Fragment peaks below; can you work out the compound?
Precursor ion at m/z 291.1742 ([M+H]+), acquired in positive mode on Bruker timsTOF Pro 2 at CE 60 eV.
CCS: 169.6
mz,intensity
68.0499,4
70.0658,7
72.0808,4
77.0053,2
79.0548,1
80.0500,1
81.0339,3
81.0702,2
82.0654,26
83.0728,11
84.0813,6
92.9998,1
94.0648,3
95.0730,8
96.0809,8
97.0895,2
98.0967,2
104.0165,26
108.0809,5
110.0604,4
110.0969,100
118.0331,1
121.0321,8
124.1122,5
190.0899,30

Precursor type [M+H]+; M(neutral) = 291.1742 - 1.0073 = 290.1669 Da.
My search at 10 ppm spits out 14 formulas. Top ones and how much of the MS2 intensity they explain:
C11H20F2N6O +0.9 ppm, 86%
C13H24ClFN4 -1.5 ppm, 69%
C13H26N2O3S +1.8 ppm, 95%
C14H19FN6 +4.8 ppm, 83%
C13H23FN2O4 +9.4 ppm, 71%
C13H26N2O3S explains the most fragment signal, so it is taken as the formula (+1.8 ppm, 2 rings plus double bonds).
Product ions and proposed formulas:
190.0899 C8H16NO2S+, loss of C5H11NO
110.0969 C7H12N+, loss of C6H15NO3S
104.0165 C3H6NOS+, loss of C10H21NO2
83.0728 C5H9N+, loss of C8H18NO3S
82.0654 C5H8N+, loss of C8H19NO3S
Likely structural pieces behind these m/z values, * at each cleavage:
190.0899 *C(C)N1CCC(C)S(=O)(=O)CC1
The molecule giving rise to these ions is CCC(C)NC(=O)C(C)N1CCC(C)S(=O)(=O)CC1 (C13H26N2O3S).
